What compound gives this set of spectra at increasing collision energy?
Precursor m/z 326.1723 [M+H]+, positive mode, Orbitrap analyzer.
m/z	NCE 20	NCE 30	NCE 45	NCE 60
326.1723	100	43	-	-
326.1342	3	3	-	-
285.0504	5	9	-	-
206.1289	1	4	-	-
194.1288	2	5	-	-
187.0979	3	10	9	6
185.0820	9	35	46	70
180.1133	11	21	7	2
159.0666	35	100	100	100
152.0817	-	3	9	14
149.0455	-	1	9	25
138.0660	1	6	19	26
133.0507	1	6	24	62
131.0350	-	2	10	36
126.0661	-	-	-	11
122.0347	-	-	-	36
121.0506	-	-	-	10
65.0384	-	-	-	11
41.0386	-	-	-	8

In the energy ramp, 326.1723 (C16H20N7O+) starts as the base peak and 159.0666 (C8H7N4+) ends as it.
FRAGMENTS: 185.0820 C10H9N4+, 180.1133 C9H14N3O+, 159.0666 C8H7N4+, 152.0817 C7H10N3O+, 138.0660 C6H8N3O+, 133.0507 C6H5N4+, 131.0350 C6H3N4+, 126.0661 C5H8N3O+
FORMULA: C16H19N7O
SMILES: Cn1nc(C2CCN(c3nccc(C#N)n3)CC2)n(C2CC2)c1=O
